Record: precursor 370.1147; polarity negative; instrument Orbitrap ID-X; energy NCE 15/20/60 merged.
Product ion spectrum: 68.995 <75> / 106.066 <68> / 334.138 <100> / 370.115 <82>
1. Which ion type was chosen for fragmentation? [M+Cl]-
2. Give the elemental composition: C14H20F3N3O3
3. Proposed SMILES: Cc1noc(C(F)(F)F)c1C(=O)NCC(C)(C)N1CCOCC1
